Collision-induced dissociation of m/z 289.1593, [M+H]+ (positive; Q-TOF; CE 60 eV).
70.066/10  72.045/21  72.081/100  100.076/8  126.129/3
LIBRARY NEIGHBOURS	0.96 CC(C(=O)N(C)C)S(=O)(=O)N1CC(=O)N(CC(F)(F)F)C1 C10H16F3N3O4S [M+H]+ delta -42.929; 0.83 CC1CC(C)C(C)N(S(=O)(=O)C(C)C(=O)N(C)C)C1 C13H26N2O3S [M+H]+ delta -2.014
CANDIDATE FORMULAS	C18H21FO2 (-1.9 ppm), C10H23ClF2N4O (-2.9 ppm), C11H21FN6S (-4.2 ppm), C13H24N2O3S (+4.4 ppm); 20 CHNOPSFCl formulas within 10 ppm
FORMULA	C13H24N2O3S
FRAGMENTS	126.129 C8H16N+; 100.076 C5H10NO+; 72.081 C4H10N+; 72.045 C3H6NO+; 70.066 C4H8N+
RDBE	3
GROUPS	amide; sulfonamide; pyrrolidine
SMILES	CC(C(=O)N(C)C)S(=O)(=O)N1CCC(CC2CC2)C1
NAME	2-{[3-(cyclopropylmethyl)pyrrolidin-1-yl]sulfonyl}-N,N-dimethylpropanamide
